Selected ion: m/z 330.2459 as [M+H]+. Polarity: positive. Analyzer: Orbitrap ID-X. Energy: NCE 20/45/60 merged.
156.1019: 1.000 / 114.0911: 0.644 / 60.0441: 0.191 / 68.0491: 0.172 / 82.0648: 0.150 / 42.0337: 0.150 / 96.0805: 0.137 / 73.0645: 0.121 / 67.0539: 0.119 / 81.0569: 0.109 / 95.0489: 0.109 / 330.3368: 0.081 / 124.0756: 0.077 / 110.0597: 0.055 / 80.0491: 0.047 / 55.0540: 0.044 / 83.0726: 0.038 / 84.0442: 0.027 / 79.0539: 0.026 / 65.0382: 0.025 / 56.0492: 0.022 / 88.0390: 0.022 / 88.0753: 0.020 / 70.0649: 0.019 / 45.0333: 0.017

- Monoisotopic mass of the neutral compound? 329.2386
- From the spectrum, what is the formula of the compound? C17H35NO3Si
- Which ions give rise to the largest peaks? 156.1019 C8H14NO2+, 114.0911 C6H12NO+, 96.0805 C6H10N+, 73.0645 C4H9O+, 68.0491 C4H6N+, 67.0539 C5H7+, 60.0441 C2H6NO+, 42.0337 C2H4N+
- Which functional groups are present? amide
- Elucidated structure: CC=CC(CC(=O)N(C)OC)O[Si](C(C)C)(C(C)C)C(C)C
